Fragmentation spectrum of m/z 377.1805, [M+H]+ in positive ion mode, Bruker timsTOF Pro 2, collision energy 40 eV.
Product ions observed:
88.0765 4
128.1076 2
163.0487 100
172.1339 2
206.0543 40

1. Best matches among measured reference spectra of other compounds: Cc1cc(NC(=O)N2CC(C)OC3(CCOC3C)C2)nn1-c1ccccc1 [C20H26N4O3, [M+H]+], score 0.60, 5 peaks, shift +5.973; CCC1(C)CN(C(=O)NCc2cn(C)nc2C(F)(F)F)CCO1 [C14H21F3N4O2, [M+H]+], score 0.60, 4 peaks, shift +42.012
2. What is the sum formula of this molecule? C16H23F3N4O3
3. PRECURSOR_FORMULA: C16H24F3N4O3+
4. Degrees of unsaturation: 6
5. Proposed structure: c1(CNC(=O)N2CC(C)OC3(CCOC3C)C2)nccn1CC(F)(F)F
